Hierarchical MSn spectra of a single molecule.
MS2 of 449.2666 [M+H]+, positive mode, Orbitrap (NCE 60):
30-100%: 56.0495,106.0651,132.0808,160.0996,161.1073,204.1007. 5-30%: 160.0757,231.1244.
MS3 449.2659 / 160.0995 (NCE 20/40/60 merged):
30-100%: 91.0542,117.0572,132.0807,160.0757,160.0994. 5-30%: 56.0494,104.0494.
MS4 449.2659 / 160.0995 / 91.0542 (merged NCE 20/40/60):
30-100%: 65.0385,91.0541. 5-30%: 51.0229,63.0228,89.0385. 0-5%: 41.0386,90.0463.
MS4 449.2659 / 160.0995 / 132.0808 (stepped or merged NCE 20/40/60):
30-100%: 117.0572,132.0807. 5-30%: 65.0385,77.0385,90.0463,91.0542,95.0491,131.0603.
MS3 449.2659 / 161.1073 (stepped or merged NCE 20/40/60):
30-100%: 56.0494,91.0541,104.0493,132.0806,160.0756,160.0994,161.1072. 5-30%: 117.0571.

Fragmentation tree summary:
C25H33N6O2+, minus C15H21N4O2 gives C10H12N2+, minus C3H5N2 gives C7H7+
C25H33N6O2+, minus C15H21N4O2 gives C10H12N2+, minus CH2N gives C9H10N+
C25H33N6O2+, minus C15H20N4O2 gives C10H13N2+
What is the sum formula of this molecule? C25H32N6O2. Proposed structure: C(=O)(COc1cc(C(C)(C)C)nn1-c1nc(C)cc(C)n1)N1CCN(c2ccccc2)CC1.
